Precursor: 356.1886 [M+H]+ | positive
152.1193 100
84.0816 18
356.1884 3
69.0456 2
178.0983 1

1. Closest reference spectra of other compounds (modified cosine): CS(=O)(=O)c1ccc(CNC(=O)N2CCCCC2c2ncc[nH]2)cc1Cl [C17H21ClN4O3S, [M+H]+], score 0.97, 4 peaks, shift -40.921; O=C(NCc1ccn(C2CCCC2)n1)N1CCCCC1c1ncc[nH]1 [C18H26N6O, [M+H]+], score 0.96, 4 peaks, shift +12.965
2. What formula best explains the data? C19H22FN5O
3. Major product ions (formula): 84.0816 C5H10N+
4. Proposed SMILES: O=C(NCCc1c[nH]c2cc(F)ccc12)N1CCCCC1c1ncc[nH]1
5. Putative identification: N-[2-(6-fluoro-1H-indol-3-yl)ethyl]-2-(1H-imidazol-2-yl)piperidine-1-carboxamide
6. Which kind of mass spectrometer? Bruker timsTOF Pro 2
7. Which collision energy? 20 eV
8. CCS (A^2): 178.1
